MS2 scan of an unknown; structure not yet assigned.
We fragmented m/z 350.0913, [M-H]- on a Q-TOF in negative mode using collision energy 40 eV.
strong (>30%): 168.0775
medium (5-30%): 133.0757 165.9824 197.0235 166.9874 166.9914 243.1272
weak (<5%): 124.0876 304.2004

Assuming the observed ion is [M-H]-, M is 350.0913 + 1.0073 = 351.0986 Da.
97 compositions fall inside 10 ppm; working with C16H18ClN3O4 (0.0 ppm; RDBE 9).
Main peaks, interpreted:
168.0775 C7H10N3O2-, loss of C9H7ClO2
166.9914 C8H4ClO2-, loss of C8H13N3O2
124.0876 C6H10N3-, loss of C10H7ClO4
Likely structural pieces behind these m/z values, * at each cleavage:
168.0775 *N1CCC(c2n[nH]c(=O)o2)CC1
166.9914 *Oc1ccc(Cl)cc1CC(*)=O
The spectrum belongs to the C16H18ClN3O4 compound c1cc(OC)c(CC(=O)N2CCC(c3n[nH]c(=O)o3)CC2)cc1Cl.
